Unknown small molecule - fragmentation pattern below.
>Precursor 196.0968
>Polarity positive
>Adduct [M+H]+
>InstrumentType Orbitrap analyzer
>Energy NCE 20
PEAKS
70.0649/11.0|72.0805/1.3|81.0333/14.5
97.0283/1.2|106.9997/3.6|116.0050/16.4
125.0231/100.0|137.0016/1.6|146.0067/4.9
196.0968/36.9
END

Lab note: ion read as [M+H]+, so M = 196.0968 - 1.0073 = 195.0895 Da.
Entry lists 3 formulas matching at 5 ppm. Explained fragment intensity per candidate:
C10H13NO3 -0.1 ppm, 85%
C8H15F2NS +1.0 ppm, 73%
C5H14ClN5O +4.3 ppm, 10%
A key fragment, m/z 81.0333, matches C5H5O+ derived from C10H13NO3 and has no counterpart in C8H15F2NS.
In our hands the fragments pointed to C10H13NO3: -0.1 ppm, RDBE 5.
Sub-formulas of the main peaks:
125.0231 C6H5O3+, loss of pyrrolidine (C4H9N)
81.0333 C5H5O+, loss of C5H9NO2
70.0649 C4H8N+, loss of C6H6O3; pyrrolinium (proline/pyrrolidine immonium)
Candidate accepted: O=C(O)c1ccc(CN2CCCC2)o1, C10H13NO3.
